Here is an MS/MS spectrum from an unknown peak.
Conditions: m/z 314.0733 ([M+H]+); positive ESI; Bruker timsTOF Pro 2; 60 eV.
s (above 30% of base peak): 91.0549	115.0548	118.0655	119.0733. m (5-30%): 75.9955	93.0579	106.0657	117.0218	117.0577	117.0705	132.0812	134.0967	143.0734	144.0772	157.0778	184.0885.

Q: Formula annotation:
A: C13H16ClN3O2S
Q: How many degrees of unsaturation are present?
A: 7
Q: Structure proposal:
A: CCc1cccc(C)c1NS(=O)(=O)c1c(Cl)cnn1C
Q: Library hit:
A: 4-chloro-N-(2-ethyl-6-methylphenyl)-1-methyl-1H-pyrazole-5-sulfonamide
